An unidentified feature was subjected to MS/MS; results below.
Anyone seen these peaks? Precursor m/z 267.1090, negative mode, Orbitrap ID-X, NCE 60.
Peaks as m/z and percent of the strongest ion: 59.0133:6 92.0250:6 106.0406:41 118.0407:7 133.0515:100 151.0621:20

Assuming [M-H]-, what neutral mass results? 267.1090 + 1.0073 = 268.1163 Da.
Tolerance 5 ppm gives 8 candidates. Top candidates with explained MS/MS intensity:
C11H24O3S2 -1.5 ppm, 14%
C10H20O8 +1.7 ppm, 3%
C12H17FN4S +1.8 ppm, 86%
C11H16N4O4 -3.3 ppm, 100%
C10H19F2N2O2P +3.9 ppm, 3%
In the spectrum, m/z 151.0621 is attributed to C6H7N4O- from C11H16N4O4, which C12H17FN4S cannot reproduce.
Since C11H16N4O4 explains more fragment intensity than any rival, it was chosen (-3.3 ppm, RDBE 6).
Identify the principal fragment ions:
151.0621 C6H7N4O-, loss of C5H8O3
133.0515 C6H5N4-, loss of C5H10O4
118.0407 C6H4N3-, loss of C5H11NO4
106.0406 C5H4N3-, loss of C6H11NO4
92.0250 C4H2N3-, loss of C7H13NO4
Fragment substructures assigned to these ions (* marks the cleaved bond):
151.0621 *n1cnc2c1NC=NCC2O
133.0515 *C1CN=CNc2c1ncn2*
Dominant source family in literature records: Streptomycetaceae
Best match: pentostatin (C11H16N4O4), SMILES OCC1OC(n2cnc3c2NC=NCC3O)CC1O
